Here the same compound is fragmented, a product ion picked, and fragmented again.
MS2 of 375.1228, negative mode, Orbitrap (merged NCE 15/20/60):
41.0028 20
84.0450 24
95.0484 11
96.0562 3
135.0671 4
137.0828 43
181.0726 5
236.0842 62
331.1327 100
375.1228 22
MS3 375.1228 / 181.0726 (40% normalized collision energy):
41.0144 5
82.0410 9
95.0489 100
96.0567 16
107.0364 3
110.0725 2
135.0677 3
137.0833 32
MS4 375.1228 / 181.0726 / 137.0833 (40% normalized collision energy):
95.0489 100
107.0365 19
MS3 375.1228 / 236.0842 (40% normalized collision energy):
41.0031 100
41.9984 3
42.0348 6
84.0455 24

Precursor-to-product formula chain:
C18H20ClN4O3-, minus C11H11ClO gives C7H9N4O2-, minus CO2 gives C6H9N4-
C18H20ClN4O3-, minus C5H5N3O2 gives C13H15ClNO-
{"adduct": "[M-H]-", "formula": "C18H21ClN4O3", "smiles": "Cc1nnc2n1CC(C(=O)O)N(C(=O)CC(C)Cc1ccc(Cl)cc1)C2"}
